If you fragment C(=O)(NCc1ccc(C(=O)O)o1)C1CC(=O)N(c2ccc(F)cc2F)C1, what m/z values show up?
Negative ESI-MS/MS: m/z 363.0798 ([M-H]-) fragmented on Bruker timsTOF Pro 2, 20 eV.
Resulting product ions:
| m/z | rel. int. | ion |
|---|---|---|
| 150.052 | 127 |  |
| 151.056 | 184 |  |
| 178.044 | 135 |  |
| 178.051 | 999 | C9H8NO3- |
| 179.049 | 81 |  |
| 234.039 | 116 | C11H8NO5- |
